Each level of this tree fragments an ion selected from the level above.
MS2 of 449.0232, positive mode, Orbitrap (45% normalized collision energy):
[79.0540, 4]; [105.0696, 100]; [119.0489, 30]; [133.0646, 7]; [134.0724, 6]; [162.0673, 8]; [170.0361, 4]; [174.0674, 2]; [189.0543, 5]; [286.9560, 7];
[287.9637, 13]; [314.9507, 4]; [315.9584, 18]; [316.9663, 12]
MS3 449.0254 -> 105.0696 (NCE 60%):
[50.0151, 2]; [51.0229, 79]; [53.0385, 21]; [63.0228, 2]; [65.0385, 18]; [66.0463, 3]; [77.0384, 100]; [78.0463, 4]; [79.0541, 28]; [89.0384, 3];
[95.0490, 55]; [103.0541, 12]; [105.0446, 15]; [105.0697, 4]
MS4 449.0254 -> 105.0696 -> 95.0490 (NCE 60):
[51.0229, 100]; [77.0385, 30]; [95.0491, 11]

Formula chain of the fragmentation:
C20H18IO4+ -(C12H9IO4)-> C8H9+
1. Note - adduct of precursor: [M+H]+
2. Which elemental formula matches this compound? C20H17IO4
3. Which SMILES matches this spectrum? Cc1ccc(C(=O)COc2ccc3c(C)c(C)c(=O)oc3c2I)cc1
